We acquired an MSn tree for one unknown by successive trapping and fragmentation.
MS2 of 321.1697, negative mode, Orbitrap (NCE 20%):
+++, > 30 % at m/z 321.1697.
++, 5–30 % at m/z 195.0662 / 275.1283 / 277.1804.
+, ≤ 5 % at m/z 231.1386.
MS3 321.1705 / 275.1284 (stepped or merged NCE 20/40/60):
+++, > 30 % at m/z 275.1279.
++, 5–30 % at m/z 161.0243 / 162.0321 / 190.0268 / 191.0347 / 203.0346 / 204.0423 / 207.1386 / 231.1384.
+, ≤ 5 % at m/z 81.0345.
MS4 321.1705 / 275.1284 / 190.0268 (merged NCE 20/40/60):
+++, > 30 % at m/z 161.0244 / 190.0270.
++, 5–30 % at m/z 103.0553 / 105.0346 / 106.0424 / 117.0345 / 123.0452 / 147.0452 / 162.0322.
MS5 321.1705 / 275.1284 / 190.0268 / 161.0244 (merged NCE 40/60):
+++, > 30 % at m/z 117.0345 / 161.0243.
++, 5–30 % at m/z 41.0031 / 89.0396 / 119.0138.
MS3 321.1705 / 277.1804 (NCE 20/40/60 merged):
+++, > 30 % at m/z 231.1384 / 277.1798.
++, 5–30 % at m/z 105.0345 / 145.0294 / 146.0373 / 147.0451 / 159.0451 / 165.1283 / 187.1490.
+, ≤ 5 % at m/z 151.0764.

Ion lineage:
C18H25O5-, minus C2H6O gives C16H19O4-, minus C6H13 gives C10H6O4-, minus CHO gives C9H5O3-
C18H25O5-, minus CO2 gives C17H25O3-
How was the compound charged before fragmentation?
[M-H]-
Determine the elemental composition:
C18H26O5
Report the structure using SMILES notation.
C(=O)(CCCCCCC)c1c(O)cc(O)cc1CC(=O)OCC
Putative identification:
Cytosporone b
